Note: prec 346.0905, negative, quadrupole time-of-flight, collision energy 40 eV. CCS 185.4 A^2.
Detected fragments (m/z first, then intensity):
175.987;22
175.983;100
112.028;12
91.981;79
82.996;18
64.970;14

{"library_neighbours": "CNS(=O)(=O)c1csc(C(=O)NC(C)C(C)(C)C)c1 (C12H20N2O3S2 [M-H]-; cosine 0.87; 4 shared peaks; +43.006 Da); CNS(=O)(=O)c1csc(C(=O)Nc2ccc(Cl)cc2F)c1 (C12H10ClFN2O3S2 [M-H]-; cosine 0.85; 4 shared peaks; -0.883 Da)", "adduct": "[M-H]-", "neutral_mass": "347.0973", "formula": "C13H21N3O4S2", "groups": "amide; methoxy; tertiary amine; sulfonamide; pyrrolidine; thiophene", "smiles": "CNS(=O)(=O)c1csc(C(=O)NC2CCN(CCOC)C2)c1"}
